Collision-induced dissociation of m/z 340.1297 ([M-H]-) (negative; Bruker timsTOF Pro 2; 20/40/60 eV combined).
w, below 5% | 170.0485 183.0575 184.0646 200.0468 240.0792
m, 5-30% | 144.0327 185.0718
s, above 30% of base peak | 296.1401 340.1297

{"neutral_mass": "341.1376", "precursor_ion": "C18H18N3O4-", "fragments": "296.1401 C17H18N3O2-, 185.0718 C11H9N2O-, 144.0327 C8H4N2O-", "neutral_losses": "CO2 (carbon dioxide) to 296.1401", "formula": "C18H19N3O4", "rdbe": "11", "groups": "carboxylic acid, amide, benzene ring, piperidine", "smiles": "O=C(O)C1CCCN(C(=O)c2ccc(-c3nc(C4CC4)no3)cc2)C1"}
